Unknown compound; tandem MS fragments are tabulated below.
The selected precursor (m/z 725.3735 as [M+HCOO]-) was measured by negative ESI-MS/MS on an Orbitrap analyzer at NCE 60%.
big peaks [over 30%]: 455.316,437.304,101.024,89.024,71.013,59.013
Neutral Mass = 680.3772
Fragments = 455.316 C29H43O4-, 437.304 C29H41O3-, 101.024 C4H5O3-, 89.024 C3H5O3-, 71.013 C3H3O2-, 59.013 C2H3O2-
Formula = C36H56O12
Np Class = Terpenoids; Triterpenoids; Oleanane triterpenoids
Smiles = C12(C)CC(O)C(O)C(C)(C(=O)O)C1CCC1(C)C2CC=C2C3C(O)C(C)(C)CCC3(C(=O)OC3OC(CO)C(O)C(O)C3O)CCC21C
Name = Bartogenic acid 28-O-b-D-glucopyranosyl
Reported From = Quercus robur, Barringtonia acutangula
